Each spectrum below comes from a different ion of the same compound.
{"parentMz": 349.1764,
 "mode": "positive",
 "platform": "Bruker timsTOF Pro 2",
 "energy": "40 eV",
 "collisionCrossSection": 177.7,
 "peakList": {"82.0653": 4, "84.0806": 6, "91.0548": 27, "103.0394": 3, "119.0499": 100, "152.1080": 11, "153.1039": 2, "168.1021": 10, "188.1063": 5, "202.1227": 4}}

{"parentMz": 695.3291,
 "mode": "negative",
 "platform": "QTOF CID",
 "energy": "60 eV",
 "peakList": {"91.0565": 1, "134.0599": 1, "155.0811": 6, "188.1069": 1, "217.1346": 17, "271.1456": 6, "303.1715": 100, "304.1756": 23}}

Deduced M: 348.1691 from 349.1764 as [M+H]+; 348.1682 from 695.3291 as [2M-H]-.
Question: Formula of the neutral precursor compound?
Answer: C18H24N2O5
Question: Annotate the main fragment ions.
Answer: from the [M+H]+ precursor, 168.1021 C9H14NO2+, 152.1080 C9H14NO+, 119.0499 C8H7O+, 91.0548 C7H7+, 84.0806 C5H10N+
Question: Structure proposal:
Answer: COC(C)(C(=O)O)C(=O)N1CCC(NC(=O)c2cccc(C)c2)CC1
